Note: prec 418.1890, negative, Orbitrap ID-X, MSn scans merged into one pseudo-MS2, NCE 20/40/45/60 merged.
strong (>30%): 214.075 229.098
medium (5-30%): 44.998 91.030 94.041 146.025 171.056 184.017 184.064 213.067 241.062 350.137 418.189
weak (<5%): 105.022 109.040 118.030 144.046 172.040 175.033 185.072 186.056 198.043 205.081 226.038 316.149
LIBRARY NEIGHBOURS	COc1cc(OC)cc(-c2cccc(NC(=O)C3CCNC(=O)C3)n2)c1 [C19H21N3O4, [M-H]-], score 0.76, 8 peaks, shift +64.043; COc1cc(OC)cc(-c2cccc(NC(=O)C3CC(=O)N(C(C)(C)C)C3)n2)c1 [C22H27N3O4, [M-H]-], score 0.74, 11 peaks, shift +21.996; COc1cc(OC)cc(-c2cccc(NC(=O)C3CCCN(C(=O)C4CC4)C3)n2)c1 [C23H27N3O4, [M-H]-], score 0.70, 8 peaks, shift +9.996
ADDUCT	[M-H]-
NEUTRAL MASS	419.1957
CANDIDATE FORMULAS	C16H31ClN7O2P (-0.6 ppm), C23H25N5O3 (+1.3 ppm), C14H34ClN5O5S (-1.5 ppm), C13H32ClFN7O3P (-3.3 ppm); 55 CHNOPSFCl formulas within 5 ppm
FORMULA	C23H25N5O3
RDBE	14
SMILES	COc1cc(OC)cc(-c2cccc(NC(=O)C3CCN(c4cnccn4)CC3)n2)c1
